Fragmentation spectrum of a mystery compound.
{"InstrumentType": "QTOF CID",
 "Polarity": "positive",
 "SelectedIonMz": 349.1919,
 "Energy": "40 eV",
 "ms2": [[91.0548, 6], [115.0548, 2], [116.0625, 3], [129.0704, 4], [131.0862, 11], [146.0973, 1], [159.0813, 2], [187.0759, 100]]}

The [M+H]+ assignment implies a neutral mass of 349.1919 - 1.0073 = 348.1846 Da.
Note: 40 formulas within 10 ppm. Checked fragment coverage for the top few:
C19H25FN2O3 -0.9 ppm, 100%
C22H24N2O2 +2.4 ppm, 100%
C19H28N2O2S -7.3 ppm, 100%
Fragment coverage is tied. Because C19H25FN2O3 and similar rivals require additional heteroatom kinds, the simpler C22H24N2O2 is chosen (+2.4 ppm; RDBE 12).
Here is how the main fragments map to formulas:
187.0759 C12H11O2+, loss of C10H14N2
131.0862 C10H11+, loss of C12H14N2O2
129.0704 C10H9+, loss of C12H16N2O2
91.0548 C7H7+, loss of C15H18N2O2; benzyl/tropylium
Structural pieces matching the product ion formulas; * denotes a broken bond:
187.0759 *C(=O)c1oc2c(C)ccc(C)c2c1C
91.0548 *C(*)c1ccccc1
Identity: (3S,4R)-4-phenyl-1-(3,4,7-trimethyl-1-benzofuran-2-carbonyl)pyrrolidin-3-amine, C22H24N2O2, structure Cc1ccc(C)c2c(C)c(C(=O)N3CC(N)C(c4ccccc4)C3)oc12.
